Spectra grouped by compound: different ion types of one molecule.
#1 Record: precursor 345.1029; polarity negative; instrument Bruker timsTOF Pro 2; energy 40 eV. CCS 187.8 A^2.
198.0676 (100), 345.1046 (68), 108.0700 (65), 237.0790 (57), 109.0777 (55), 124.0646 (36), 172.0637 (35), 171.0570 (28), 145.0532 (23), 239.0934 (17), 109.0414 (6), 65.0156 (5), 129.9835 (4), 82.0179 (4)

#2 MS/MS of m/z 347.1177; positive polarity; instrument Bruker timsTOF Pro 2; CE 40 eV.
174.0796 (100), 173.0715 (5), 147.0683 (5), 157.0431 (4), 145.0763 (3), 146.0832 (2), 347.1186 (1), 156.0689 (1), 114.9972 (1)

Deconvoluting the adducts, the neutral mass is 346.1102 from 345.1029 as [M-H]-, 346.1104 from 347.1177 as [M+H]+.
- Write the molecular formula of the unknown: C16H18N4O3S
- Top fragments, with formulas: from the [M+H]+ precursor, 174.0796 C10H10N2O+, 173.0715 C10H9N2O+, 157.0431 C6H9N2OS+, 145.0763 C9H9N2+
- Best-matching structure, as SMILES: Cc1cc2cc(NS(=O)(=O)c3cn(C(C)C)cn3)ccc2[nH]c1=O
